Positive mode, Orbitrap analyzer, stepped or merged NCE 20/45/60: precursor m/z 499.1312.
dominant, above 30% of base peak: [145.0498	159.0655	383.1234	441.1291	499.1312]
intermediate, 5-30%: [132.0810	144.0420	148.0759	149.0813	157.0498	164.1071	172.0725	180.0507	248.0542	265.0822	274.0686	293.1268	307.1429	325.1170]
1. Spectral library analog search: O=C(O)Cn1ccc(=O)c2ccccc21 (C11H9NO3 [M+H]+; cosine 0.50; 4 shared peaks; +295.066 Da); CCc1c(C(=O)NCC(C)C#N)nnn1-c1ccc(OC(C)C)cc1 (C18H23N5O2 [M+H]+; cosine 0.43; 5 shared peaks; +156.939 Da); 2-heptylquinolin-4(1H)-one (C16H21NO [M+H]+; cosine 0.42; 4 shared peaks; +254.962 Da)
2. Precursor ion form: [M+Na]+
3. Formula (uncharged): C22H24N2O10
4. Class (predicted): Carboxylic acids and derivatives / Tetracarboxylic acids and derivatives
5. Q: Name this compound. BAPTA
6. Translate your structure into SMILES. O=C(O)CN(CC(=O)O)c1ccccc1OCCOc1ccccc1N(CC(=O)O)CC(=O)O
